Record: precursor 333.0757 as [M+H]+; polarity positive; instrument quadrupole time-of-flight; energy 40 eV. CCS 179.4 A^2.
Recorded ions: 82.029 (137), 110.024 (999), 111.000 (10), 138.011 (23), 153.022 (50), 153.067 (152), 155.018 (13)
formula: C15H13ClN4O3
fragments: 153.067 C7H9N2O2+, 153.022 C7H6ClN2+, 110.024 C5H4NO2+, 82.029 C4H4NO+
smiles: Cc1cc(C(=O)NC(C)c2nc(-c3ccc(Cl)cc3)no2)on1
